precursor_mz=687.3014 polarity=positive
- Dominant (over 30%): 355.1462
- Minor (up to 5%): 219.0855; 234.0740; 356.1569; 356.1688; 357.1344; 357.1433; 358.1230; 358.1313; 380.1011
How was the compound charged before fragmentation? [2M+Na]+. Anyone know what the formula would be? C18H24N2O2S. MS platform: Bruker timsTOF Pro 2. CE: 40 eV. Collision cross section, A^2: 253.1.
